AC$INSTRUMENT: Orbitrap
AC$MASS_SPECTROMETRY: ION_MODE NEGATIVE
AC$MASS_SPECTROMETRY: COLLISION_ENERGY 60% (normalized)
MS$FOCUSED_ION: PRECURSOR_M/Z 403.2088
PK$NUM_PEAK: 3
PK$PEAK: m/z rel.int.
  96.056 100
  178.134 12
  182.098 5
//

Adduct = [M+Cl]-
Formula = C19H30F2N4O
Fragments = 178.134 C10H16N3-; 96.056 C4H6N3-
Rdbe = 6
Smiles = Cc1cn(C2CCCCC2)nc1NC(=O)NC(C)C1CCC(F)(F)CC1
